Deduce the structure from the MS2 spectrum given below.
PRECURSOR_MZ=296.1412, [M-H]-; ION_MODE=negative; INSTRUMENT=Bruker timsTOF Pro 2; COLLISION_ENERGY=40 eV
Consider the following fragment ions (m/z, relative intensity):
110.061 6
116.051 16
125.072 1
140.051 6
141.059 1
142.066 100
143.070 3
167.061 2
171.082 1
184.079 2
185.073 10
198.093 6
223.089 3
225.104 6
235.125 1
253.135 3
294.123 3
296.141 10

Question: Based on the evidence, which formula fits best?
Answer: C17H19N3O2
Question: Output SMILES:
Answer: CC1NC(=O)CCC1NC(=O)c1ccc(C2(C#N)CC2)cc1
